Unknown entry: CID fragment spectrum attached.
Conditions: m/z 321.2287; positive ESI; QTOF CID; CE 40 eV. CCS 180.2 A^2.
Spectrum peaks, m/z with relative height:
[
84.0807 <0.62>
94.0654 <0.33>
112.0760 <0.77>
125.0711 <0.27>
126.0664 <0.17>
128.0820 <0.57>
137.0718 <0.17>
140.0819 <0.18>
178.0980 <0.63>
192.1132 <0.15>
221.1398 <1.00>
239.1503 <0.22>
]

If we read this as [M+H]+, the neutral should be 321.2287 - 1.0073 = 320.2214 Da.
10 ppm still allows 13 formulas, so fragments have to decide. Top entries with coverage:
C17H28N4O2 +0.6 ppm, 97%
C14H29FN4O3 -3.0 ppm, 42%
C12H29ClN8 +3.3 ppm, 55%
C10H25FN10O +5.4 ppm, 77%
On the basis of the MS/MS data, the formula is C17H28N4O2 (+0.6 ppm; 6 rings and double bonds).
Peak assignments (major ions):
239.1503 C11H19N4O2+, loss of C6H10
221.1398 C11H17N4O+, loss of C6H12O
178.0980 C9H12N3O+, loss of C8H17NO
140.0819 C6H10N3O+, loss of C11H19NO
128.0820 C5H10N3O+, loss of C12H19NO
125.0711 C6H9N2O+, loss of C11H20N2O
112.0760 C6H10NO+, loss of C11H19N3O
94.0654 C6H8N+, loss of C11H21N3O2
84.0807 C5H10N+, loss of C12H19N3O2
Likely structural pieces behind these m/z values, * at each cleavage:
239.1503 *n1c(=O)c(NC(=O)C2CCN(C)C2)c(C)n1C
128.0820 *Nc1c(C)n(C)n(*)c1=O
125.0711 *NC(=O)C1CCN(C)C1
112.0760 *C(=O)C1CCN(C)C1
Assigned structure O=C(Nc1c(C)n(C)n(C2CCCCC2)c1=O)C1CCN(C)C1; molecular formula C17H28N4O2.
